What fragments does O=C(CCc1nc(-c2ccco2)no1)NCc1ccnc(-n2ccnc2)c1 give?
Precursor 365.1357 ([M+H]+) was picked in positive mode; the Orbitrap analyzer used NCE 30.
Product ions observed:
{"x": [257.1032, 158.0711, 159.0791, 365.1349, 176.0819, 173.0822, 229.1084, 131.0603], "I": [100, 50, 12, 8, 7, 5, 3, 3], "ann": ["", "C9H8N3+", "C9H9N3+", "C18H17N6O3+", "C9H10N3O+", "C9H9N4+", "C12H13N4O+", "C8H7N2+"]}
